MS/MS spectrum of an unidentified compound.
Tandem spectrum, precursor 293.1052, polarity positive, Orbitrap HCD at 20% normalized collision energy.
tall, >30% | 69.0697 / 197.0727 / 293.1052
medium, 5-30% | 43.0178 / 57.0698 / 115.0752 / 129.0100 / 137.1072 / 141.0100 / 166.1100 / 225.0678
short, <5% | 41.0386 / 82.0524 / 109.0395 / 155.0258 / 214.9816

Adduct [M+H]+ -> M = 293.1052 - 1.0073 = 292.0979 Da
formula_candidates=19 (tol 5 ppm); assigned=C15H17ClN2O2; error=+0.2 ppm; rdbe=8
Annotated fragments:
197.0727 C11H14ClO+, loss of C4H4N2O
166.1100 C9H14N2O+, loss of C6H4ClO
115.0752 C6H11O2+, loss of C9H7ClN2
69.0697 C5H9+, loss of C10H9ClN2O2
57.0698 C4H9+, loss of C11H9ClN2O2; butyl cation
The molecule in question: Climbazole (C15H17ClN2O2), SMILES CC(C)(C)C(=O)C(Oc1ccc(Cl)cc1)n1ccnc1.
